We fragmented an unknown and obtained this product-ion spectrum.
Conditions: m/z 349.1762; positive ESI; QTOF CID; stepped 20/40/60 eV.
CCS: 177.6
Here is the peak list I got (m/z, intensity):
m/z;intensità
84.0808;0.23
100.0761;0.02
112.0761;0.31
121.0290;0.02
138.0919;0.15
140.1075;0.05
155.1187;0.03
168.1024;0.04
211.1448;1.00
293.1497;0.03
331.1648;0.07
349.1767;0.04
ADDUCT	[M+H]+
FORMULA	C18H24N2O5
SMILES	C(=O)(O)c1ccc(OCCNC(=O)C2CCCN(C(=O)CC)C2)cc1
